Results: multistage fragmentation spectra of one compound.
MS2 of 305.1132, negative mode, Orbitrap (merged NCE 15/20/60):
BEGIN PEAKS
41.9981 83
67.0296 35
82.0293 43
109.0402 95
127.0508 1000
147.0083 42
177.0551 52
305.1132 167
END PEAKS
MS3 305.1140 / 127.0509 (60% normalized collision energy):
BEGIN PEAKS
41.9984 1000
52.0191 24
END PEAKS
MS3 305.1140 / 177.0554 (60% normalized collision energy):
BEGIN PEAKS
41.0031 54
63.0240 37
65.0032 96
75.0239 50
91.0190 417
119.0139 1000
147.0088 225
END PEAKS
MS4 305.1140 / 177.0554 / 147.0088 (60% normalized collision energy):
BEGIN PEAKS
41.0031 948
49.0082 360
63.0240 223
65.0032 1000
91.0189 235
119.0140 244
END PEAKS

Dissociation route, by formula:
C15H17N2O5-, minus C10H10O3 gives C5H7N2O2-
C15H17N2O5-, minus C5H8N2O2 gives C10H9O3-, minus C2H6 gives C8H3O3-
ADDUCT: [M-H]-
FORMULA: C15H18N2O5
SMILES: COc1ccc(CC(=O)NC2CCC(=O)NC2=O)cc1OC
